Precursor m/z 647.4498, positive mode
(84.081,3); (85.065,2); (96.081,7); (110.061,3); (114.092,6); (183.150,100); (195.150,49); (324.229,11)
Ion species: [2M+H]+. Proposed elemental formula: C17H29N3O3. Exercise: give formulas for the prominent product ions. 324.229 C17H30N3O3+, 195.150 C11H19N2O+, 183.150 C10H19N2O+, 114.092 C6H12NO+, 110.061 C6H8NO+, 96.081 C6H10N+, 84.081 C5H10N+. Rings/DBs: 5. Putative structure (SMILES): COC1(C(=O)N2CCCC(N3CCCCC3=O)C2)CCNCC1. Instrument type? Bruker timsTOF Pro 2. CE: 60 eV. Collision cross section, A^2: 260.4.
